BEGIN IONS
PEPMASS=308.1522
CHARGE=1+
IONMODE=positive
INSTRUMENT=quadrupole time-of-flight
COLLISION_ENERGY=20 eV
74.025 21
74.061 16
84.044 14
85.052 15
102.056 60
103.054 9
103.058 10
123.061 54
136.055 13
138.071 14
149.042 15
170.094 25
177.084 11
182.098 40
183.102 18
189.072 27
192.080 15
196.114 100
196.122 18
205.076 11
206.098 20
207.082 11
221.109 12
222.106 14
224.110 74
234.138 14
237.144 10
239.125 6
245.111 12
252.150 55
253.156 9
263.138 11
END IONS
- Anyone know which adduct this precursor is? [M+H]+
- Mass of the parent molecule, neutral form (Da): 307.1445
- State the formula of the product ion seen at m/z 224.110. C12H15FNO2+
- Which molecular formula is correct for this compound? C14H18FN5O2
- Connectivity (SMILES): Cc1nnnn1C(Cc1ccc(F)cc1)C(=O)NCCCO
